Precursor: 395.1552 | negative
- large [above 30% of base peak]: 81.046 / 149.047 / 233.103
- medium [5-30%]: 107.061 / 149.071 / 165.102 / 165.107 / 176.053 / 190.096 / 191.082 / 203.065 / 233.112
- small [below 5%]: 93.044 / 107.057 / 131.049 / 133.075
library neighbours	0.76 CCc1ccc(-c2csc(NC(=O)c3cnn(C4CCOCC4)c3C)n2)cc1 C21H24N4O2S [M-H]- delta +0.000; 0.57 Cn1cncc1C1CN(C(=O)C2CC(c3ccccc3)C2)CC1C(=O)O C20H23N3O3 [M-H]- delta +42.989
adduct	[M-H]-
formula	C21H24N4O2S
precursor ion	C21H23N4O2S-
fragments	149.071 C8H9N2O-; 107.061 C6H7N2-; 81.046 C4H5N2-
smiles	Cc1ccc(-c2nc(NC(=O)c3cnn(C4CCOCC4)c3C)sc2C)cc1
instrument	Bruker timsTOF Pro 2
collision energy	60 eV
ccs	213.2
